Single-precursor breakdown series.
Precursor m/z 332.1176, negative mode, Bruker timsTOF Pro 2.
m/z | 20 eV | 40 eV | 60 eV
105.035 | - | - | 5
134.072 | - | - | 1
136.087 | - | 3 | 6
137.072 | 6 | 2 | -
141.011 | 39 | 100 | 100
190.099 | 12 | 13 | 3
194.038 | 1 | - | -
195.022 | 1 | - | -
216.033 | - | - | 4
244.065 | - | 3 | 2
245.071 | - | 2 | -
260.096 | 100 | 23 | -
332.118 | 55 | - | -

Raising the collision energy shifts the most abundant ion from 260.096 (C14H15ClN3-) to 141.011 (C7H6ClO-).
Identify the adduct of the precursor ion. [M-H]-
Which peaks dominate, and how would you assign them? 260.096 C14H15ClN3-, 190.099 C10H12N3O-, 141.011 C7H6ClO-
Provide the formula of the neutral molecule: C17H20ClN3O2
SMILES: Cc1cc(OC(C)C(=O)Nc2c3c(nn2C)CCC3)ccc1Cl
